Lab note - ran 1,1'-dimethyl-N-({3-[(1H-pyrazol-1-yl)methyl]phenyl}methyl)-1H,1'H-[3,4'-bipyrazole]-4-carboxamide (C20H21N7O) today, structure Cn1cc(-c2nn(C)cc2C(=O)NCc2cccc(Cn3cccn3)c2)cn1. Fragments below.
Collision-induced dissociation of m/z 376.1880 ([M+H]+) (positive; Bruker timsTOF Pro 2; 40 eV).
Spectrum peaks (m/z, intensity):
strong (over 30%)	189.078 [C9H9N4O+] 263.130
medium (5 to 30%)	91.055 [C7H7+] 105.070 [C8H9+] 118.066 [C8H8N+] 148.051 157.051 [C8H5N4+] 175.098 187.062 [C9H7N4O+] 203.093 [C10H11N4O+] 236.118 250.107 [C14H12N5+] 265.145 273.114 279.124 [C16H15N4O+] 280.156 [C16H18N5+] 290.141 [C17H16N5+] 291.126 [C17H15N4O+] 308.151 [C17H18N5O+]
weak (up to 5%)	195.092
